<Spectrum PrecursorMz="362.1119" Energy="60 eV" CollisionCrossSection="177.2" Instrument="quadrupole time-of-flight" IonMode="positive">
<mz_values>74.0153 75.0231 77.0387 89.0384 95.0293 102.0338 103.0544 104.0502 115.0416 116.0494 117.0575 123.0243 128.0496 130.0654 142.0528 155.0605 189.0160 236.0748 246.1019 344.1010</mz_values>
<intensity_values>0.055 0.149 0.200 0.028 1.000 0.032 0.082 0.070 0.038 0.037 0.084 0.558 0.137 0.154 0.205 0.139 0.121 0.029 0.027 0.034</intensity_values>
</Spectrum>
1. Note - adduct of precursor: [M+H]+
2. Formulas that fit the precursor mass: C21H16FN3S (-0.8 ppm), C18H14F3N3O2 (+2.2 ppm), C10H13F2N9O4 (-3.4 ppm), C15H18ClF6N (+4.0 ppm), C14H20ClF4NO3 (-6.0 ppm); 100 CHNOPSFCl formulas within 10 ppm
3. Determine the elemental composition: C18H14F3N3O2
4. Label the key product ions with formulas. 142.0528 C9H6N2+, 123.0243 C7H4FO+, 77.0387 C6H5+
5. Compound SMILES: Cc1cn(-c2ccccc2)nc1NC(=O)c1ccccc1OC(F)(F)F
